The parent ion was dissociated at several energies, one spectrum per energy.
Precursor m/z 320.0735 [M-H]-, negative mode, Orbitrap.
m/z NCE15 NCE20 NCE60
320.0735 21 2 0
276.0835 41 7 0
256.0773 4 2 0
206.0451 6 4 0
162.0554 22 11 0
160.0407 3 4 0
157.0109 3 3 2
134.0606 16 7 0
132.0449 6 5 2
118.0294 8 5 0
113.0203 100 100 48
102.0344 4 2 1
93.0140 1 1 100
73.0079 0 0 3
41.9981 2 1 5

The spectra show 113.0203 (C6H3F2-) as the strongest signal at low energy, with 93.0140 (C6H2F-) taking its place at high energy.
- Key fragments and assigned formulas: 276.0835 C15H12F2NO2-, 162.0554 C9H8NO2-, 134.0606 C8H8NO-, 113.0203 C6H3F2-, 93.0140 C6H2F-
- Identify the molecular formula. C16H13F2NO4
- Can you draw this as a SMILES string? COc1cc(CNC(=O)c2cc(F)ccc2F)ccc1C(=O)O
- What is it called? 4-{[(2,5-difluorophenyl)formamido]methyl}-2-methoxybenzoic acid
